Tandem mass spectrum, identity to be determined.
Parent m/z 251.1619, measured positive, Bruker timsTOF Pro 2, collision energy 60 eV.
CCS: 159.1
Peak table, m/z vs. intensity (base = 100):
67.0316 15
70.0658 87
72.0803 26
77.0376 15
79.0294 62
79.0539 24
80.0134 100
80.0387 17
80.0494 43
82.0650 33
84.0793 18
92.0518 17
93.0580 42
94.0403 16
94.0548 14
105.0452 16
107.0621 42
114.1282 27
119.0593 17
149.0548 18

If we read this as [M+H]+, the neutral should be 251.1619 - 1.0073 = 250.1546 Da.
10 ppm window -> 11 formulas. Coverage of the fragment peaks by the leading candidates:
C11H18N6O +1.7 ppm, 82%
C8H19FN6O2 -2.9 ppm, 52%
C11H26N2S2 +3.5 ppm, 29%
C9H23N4O2P -5.0 ppm, 47%
C10H23ClN4O -5.7 ppm, 28%
Most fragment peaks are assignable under C11H18N6O, so it is kept (+1.7 ppm, RDBE 6).
Assigned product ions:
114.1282 C7H16N+, loss of C4H3N5O
84.0793 C5H10N+, loss of C6H9N5O
82.0650 C5H8N+, loss of C6H11N5O
80.0494 C5H6N+, loss of C6H13N5O
72.0803 C4H10N+, loss of C7H9N5O
70.0658 C4H8N+, loss of C7H11N5O
Pretty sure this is CCCN(CC(C)(C)O)c1ccc2nnnn2n1 - formula checks out as C11H18N6O.
